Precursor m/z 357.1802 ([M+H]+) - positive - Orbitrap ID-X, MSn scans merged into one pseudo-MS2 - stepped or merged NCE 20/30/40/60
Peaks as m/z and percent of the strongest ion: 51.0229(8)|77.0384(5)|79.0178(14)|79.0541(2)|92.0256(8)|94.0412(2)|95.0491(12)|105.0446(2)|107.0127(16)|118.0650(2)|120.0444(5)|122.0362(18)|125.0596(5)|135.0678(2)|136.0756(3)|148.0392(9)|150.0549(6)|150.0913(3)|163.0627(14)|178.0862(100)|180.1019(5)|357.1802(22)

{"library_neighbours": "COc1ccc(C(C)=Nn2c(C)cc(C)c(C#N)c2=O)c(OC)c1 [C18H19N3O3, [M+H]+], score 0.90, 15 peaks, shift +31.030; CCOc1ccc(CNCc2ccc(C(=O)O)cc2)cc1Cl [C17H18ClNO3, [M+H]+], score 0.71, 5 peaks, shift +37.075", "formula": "C20H24N2O4", "name": "1-(2,4-dimethoxyphenyl)ethanone [1-(2,4-dimethoxyphenyl)ethylidene]hydrazone", "smiles": "COc1ccc(C(C)=NN=C(C)c2ccc(OC)cc2OC)c(OC)c1"}
